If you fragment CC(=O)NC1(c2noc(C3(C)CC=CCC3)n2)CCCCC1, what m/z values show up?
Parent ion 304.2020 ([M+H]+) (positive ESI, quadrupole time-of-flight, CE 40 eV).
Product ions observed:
98.097 100 C6H12N+
95.086 95 C7H11+
191.119 54 C11H15N2O+
81.071 31 C6H9+
123.092 30 C7H11N2+
245.166 27 C15H21N2O+
79.055 10 C6H7+
67.055 7 C5H7+
93.071 7 C7H9+
108.082 4 C7H10N+
106.066 4 C7H8N+
77.040 3 C6H5+
